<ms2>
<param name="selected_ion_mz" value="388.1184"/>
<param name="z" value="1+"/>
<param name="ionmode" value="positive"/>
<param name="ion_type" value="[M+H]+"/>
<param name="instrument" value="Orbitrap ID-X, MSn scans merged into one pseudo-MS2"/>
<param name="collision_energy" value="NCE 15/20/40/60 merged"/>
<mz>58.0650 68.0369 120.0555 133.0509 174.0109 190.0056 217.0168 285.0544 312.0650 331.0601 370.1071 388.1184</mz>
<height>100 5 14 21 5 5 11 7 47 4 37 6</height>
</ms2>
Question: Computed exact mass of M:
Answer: 387.1098
Question: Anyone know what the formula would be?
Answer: C18H18ClN5O3
Question: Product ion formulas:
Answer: 370.1071 C18H17ClN5O2+; 312.0650 C15H11ClN5O+; 285.0544 C14H10ClN4O+; 217.0168 C11H6ClN2O+; 58.0650 C3H8N+
Question: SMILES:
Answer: c1nn(C)cc1-n1nc(-c2ccc(Cl)cc2)cc(C(=O)NC(C)CO)c1=O
